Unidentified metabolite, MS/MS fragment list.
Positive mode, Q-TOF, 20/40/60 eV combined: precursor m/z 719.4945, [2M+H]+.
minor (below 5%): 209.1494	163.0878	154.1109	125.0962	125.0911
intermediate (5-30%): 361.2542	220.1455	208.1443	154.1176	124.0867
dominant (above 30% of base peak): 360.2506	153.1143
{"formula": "C18H29N7O", "groups": "lactam, secondary amine, pyrazole", "smiles": "C1CC(=O)N(CC)C(c2cnn(C)c2)C1CNCc1c(C)nnn1CC"}
